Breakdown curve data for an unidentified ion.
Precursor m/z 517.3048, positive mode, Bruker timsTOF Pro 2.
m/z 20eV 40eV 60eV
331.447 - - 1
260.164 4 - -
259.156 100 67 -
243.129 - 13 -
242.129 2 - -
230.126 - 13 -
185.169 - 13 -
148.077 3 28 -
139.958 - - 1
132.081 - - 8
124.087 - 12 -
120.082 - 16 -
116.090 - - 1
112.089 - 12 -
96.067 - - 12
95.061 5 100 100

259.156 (C14H19N4O+) dominates at low energy and 95.061 (C5H7N2+) at high energy.
Q: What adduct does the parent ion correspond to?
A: [2M+H]+
Q: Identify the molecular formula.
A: C14H18N4O
Q: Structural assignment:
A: Cn1cc(CNC(=O)C(CN)c2ccccc2)cn1
